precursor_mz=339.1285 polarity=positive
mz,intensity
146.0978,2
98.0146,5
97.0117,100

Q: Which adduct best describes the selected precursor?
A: [M+H]+
Q: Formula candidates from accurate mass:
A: C15H19FN4O2S (-0.2 ppm), C12H23ClF4N2S (+1.7 ppm), C18H18N4OS (+3.2 ppm), C10H14N10O4 (+3.8 ppm), C8H22ClF2N6O2P (+4.1 ppm); 70 CHNOPSFCl formulas within 10 ppm
Q: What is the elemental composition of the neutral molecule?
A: C18H18N4OS
Q: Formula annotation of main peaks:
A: 97.0117 C5H5S+
Q: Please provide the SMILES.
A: O=C(c1cn(Cc2cccs2)nn1)N1CCCc2ccccc2C1
Q: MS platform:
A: Bruker timsTOF Pro 2
Q: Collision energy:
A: 40 eV
Q: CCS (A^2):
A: 249.9
